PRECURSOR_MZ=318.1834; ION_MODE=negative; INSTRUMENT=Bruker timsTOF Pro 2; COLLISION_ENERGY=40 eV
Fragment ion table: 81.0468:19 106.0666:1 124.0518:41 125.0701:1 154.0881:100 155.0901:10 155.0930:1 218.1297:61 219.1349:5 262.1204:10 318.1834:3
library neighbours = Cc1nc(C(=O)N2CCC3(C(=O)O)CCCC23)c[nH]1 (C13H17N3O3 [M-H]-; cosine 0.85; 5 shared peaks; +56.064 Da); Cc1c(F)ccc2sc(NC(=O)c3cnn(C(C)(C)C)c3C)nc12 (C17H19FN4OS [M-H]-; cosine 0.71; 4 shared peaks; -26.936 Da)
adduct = [M-H]-
formula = C17H25N3O3
fragments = 218.1297 C12H16N3O-; 154.0881 C8H12NO2-; 124.0518 C5H6N3O-
neutral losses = C5H8O2 (a Boc group, as isobutene + CO2) to 218.1297
rdbe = 7
groups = ester; amide; pyrrolidine; imidazole
smiles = Cc1nc(C(=O)N2CC3CCCC3(C(=O)OC(C)(C)C)C2)c[nH]1
